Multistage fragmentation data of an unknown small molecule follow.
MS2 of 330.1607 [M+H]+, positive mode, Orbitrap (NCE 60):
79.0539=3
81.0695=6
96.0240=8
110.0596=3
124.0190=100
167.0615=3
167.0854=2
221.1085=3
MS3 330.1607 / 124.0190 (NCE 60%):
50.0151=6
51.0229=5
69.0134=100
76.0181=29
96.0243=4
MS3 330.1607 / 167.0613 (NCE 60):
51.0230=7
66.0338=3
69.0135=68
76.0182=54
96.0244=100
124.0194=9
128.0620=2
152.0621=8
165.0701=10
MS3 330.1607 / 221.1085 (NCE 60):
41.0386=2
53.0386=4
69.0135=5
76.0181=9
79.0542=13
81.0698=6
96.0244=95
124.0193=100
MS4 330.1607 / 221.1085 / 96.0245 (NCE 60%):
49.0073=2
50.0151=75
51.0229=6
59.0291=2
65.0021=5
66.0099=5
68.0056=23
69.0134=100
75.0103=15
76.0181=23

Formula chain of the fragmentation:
C18H21FN3O2+, minus C12H18N2O gives C6H3FNO+
C18H21FN3O2+, minus C10H13NO gives C8H8FN2O+
C18H21FN3O2+, minus C6H7NO gives C12H14FN2O+, minus C7H11NO gives C5H3FN+
FORMULA: C18H20FN3O2
SMILES: Cc1cccc(OCC2CCCN(C(=O)c3ccncc3F)C2)n1
